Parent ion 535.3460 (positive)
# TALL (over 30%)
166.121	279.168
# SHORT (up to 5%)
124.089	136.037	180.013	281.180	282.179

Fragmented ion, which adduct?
[2M+Na]+
Neutral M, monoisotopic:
256.1787
What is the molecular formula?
C13H24N2O3
What's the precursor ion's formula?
C26H48N4NaO6+
Which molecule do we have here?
1-[(2-hydroxycyclohexyl)methyl]-1-methyl-3-(oxolan-3-yl)urea
SMILES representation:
CN(CC1CCCCC1O)C(=O)NC1CCOC1
Which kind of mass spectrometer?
Bruker timsTOF Pro 2
Energy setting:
60 eV
CCS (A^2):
232.6
